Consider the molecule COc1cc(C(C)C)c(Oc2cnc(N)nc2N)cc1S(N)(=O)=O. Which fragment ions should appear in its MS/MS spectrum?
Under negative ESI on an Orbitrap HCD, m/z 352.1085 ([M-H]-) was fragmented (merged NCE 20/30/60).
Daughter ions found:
strong (>30%): 337.0840 352.1073 320.0814
medium (5-30%): 305.0579 321.0652 123.0306 287.0472 133.0652 79.9805 221.0381 304.0501 124.0383
